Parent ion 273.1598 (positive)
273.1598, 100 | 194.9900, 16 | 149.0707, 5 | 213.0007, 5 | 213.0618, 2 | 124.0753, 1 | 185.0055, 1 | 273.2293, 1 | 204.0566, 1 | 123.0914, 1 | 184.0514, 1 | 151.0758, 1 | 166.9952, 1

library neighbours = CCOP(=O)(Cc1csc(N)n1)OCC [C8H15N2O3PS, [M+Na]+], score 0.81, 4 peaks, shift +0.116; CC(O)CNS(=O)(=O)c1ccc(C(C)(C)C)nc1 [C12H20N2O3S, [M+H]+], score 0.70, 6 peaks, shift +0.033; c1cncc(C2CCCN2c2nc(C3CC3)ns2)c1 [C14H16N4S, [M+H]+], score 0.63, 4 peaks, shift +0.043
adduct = [M+H]+
formula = C16H20N2O2
smiles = Cc1nc(C)ccc1NC(=O)c1cc(C(C)C)oc1C
instrument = Orbitrap ID-X
collision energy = NCE 20
